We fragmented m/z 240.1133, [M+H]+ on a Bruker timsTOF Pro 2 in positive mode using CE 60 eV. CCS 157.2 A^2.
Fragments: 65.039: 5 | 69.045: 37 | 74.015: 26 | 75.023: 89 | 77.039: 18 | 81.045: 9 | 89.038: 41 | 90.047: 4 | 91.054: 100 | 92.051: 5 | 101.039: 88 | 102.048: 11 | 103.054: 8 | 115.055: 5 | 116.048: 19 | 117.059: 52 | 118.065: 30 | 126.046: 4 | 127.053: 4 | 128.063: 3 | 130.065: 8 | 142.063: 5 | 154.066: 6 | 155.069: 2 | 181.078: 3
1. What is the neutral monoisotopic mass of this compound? 239.1059
2. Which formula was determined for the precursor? C14H14N3O+
3. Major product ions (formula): 118.065 C8H8N+; 117.059 C8H7N+; 101.039 C8H5+; 75.023 C6H3+; 69.045 C3H5N2+
4. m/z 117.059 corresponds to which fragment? C8H7N+
5. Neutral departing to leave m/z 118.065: C6H6N2O
6. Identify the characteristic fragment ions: 77.039 = phenyl
7. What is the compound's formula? C14H13N3O
8. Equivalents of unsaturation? 10
9. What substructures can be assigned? amide; benzene ring; pyrazole; alkyne
10. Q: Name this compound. N-(3-ethynylphenyl)-3-(1H-pyrazol-1-yl)propanamide
11. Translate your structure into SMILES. C#Cc1cccc(NC(=O)CCn2cccn2)c1
